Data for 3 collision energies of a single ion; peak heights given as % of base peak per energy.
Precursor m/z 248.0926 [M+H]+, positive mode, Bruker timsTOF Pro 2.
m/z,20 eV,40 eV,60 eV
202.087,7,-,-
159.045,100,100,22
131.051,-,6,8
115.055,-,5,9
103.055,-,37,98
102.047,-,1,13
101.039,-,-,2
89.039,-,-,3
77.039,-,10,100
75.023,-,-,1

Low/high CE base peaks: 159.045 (C10H7O2+) / 77.039 (C6H5+).
Question: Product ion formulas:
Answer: 159.045 C10H7O2+; 103.055 C8H7+; 102.047 C8H6+; 77.039 C6H5+
Question: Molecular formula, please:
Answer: C13H13NO4
Question: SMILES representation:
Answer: Cc1c(C(=O)NC(C)C(=O)O)oc2ccccc12
